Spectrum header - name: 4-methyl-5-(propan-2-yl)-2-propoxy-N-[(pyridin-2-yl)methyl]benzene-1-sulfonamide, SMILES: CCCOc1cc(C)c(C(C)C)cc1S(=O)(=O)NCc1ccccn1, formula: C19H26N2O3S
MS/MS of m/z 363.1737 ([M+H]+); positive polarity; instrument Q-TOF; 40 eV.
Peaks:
[92.0501, 660] [107.0611, 180] [109.0768, 285] [120.0943, 217] [121.0658, 256] [139.0222, 169]
[149.0969, 338] [151.0584, 162] [153.0375, 157] [171.0232, 887] [182.0406, 346] [197.0640, 999]
Collision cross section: 193.5
